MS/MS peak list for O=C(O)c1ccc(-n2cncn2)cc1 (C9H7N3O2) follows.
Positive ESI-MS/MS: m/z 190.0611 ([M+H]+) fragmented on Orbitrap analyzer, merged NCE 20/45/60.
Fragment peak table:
190.061 100 C9H8N3O2+
65.038 32
119.060 6
95.049 6 C6H7O+
92.049 6
104.049 5
70.040 5 C2H4N3+
135.044 4
91.054 4
107.049 3 C7H7O+
146.071 3 C8H8N3+
149.034 3
148.039 2
